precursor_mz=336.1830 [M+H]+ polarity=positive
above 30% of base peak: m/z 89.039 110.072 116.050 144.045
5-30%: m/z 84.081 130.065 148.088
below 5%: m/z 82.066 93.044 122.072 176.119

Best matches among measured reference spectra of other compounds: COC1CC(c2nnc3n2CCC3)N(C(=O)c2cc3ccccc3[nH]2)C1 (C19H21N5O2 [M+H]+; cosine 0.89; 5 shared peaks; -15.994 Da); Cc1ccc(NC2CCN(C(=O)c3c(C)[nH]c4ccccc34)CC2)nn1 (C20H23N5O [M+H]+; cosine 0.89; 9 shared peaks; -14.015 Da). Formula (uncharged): C19H21N5O. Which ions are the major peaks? 148.088 C8H10N3+, 144.045 C9H6NO+, 116.050 C8H6N+, 110.072 C5H8N3+, 84.081 C5H10N+. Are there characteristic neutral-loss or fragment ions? 84.081 = tetrahydropyridinium (piperidine type). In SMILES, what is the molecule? Cc1ccc(NC2CCN(C(=O)c3cc4ccccc4[nH]3)CC2)nn1. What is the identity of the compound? N-[1-(1H-indole-2-carbonyl)piperidin-4-yl]-6-methylpyridazin-3-amine. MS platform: Bruker timsTOF Pro 2. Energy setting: 60 eV. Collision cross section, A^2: 182.2.
